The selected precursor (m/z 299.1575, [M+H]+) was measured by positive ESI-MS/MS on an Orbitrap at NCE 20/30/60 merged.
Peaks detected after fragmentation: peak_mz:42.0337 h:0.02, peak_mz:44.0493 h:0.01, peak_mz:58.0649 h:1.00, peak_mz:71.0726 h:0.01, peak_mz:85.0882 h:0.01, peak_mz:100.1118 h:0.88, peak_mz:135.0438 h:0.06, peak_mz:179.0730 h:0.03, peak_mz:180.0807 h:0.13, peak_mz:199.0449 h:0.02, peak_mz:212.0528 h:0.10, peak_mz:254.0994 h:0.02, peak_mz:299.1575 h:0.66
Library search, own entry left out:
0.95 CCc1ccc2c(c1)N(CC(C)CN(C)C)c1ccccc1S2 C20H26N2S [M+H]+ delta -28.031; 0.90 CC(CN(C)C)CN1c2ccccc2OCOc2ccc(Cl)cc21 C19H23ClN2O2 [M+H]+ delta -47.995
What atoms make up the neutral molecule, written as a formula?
C18H22N2S
Product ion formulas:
212.0528 C13H10NS+, 180.0807 C13H10N+, 100.1118 C6H14N+, 58.0649 C3H8N+
Anything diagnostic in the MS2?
58.0649 = dimethyliminium
What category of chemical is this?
Benzothiazines / Phenothiazines
What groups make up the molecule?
tertiary amine; aniline nitrogen; benzene ring
Compound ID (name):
trimeprazine
What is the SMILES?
CC(CN(C)C)CN1c2ccccc2Sc2ccccc21
